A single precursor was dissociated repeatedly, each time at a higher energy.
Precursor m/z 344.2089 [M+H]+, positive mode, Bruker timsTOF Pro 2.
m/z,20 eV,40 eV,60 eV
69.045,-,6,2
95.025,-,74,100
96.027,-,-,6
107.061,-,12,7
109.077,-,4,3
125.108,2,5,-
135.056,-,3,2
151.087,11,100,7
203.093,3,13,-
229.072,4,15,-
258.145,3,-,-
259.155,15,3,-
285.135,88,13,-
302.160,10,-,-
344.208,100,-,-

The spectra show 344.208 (C18H26N5O2+) as the strongest signal at low energy, with 95.025 (C4H3N2O+) taking its place at high energy.
Fragments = 285.135 C15H17N4O2+; 259.155 C14H19N4O+; 229.072 C11H9N4O2+; 203.093 C10H11N4O+; 151.087 C8H11N2O+; 107.061 C6H7N2+; 95.025 C4H3N2O+
Formula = C18H25N5O2
Smiles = CC(C)Cn1cc(C(=O)Nc2ccc(NC(=O)NC(C)C)cc2)cn1
